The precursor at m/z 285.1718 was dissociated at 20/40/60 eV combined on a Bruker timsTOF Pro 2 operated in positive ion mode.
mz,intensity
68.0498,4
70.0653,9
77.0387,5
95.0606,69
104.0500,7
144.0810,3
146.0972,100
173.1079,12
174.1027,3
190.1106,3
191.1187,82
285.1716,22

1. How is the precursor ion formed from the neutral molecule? [M+H]+
2. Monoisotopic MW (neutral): 284.1637
3. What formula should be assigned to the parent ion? C16H21N4O+
4. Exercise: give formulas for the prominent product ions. 191.1187 C11H15N2O+, 173.1079 C11H13N2+, 146.0972 C10H12N+, 104.0500 C7H6N+, 95.0606 C5H7N2+, 77.0387 C6H5+, 70.0653 C4H8N+, 68.0498 C4H6N+
5. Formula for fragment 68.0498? C4H6N+
6. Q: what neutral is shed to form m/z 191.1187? C5H6N2
7. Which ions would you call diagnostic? 77.0387 = phenyl
8. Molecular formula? C16H20N4O
9. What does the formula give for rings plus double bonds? 9
10. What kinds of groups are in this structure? lactam; secondary amine; benzene ring; pyrazole
11. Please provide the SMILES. Cc1c[nH]nc1CNC1CCCN(c2ccccc2)C1=O
